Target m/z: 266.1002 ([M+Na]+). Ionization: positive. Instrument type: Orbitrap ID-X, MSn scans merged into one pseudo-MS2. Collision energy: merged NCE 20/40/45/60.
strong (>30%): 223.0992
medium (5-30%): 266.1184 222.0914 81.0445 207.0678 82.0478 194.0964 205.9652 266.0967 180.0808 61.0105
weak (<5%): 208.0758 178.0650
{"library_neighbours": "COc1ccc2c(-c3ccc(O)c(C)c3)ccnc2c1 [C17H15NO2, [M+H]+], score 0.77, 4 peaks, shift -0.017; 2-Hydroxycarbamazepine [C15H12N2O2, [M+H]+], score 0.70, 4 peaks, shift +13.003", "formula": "C11H17NO5"}
